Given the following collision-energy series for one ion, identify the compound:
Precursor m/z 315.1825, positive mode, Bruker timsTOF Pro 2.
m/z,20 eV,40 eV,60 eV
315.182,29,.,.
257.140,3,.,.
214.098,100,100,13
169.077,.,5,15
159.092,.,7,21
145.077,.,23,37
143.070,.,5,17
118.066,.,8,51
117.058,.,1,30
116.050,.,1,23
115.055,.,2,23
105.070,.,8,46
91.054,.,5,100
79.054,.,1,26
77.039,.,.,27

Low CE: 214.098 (C12H12N3O+) most intense. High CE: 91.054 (C7H7+) most intense.
1. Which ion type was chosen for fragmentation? [M+H]+
2. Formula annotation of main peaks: 214.098 C12H12N3O+, 169.077 C11H9N2+, 105.070 C8H9+, 91.054 C7H7+, 77.039 C6H5+
3. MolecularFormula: C17H22N4O2
4. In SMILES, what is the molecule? Cc1ccc(-n2nc(C)c(C(=O)N3CCOCC3C)n2)c(C)c1
